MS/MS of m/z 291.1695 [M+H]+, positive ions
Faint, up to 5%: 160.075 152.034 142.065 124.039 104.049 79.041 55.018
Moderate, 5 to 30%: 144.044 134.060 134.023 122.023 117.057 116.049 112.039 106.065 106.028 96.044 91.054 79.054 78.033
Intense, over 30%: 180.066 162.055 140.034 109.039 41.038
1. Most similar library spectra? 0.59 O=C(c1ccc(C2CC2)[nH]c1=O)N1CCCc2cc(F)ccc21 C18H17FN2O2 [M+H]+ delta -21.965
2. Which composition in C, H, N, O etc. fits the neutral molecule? C16H22N2O3
3. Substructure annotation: amide; pyridine; morpholine
4. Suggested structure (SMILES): C1(C)OC(C)CN(C(=O)c2cccn(C3CC3)c2=O)C1C
5. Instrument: Orbitrap ID-X
6. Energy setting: NCE 60
